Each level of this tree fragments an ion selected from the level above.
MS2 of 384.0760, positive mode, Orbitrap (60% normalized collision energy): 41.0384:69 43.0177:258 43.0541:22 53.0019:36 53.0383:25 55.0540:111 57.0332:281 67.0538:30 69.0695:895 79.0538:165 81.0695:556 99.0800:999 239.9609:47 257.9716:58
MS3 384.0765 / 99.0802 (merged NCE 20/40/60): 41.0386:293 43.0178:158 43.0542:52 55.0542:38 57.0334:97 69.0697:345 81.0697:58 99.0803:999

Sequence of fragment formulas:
C18H20Cl2NO4+, minus C12H9Cl2NO3 gives C6H11O+
ADDUCT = [M+H]+
FORMULA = C18H19Cl2NO4
SMILES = CCOC(=O)c1cn(CC2CCOCC2)c2cc(Cl)cc(Cl)c2c1=O
NAME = ethyl 5,7-dichloro-1-[(oxan-4-yl)methyl]-4-oxo-1,4-dihydroquinoline-3-carboxylate
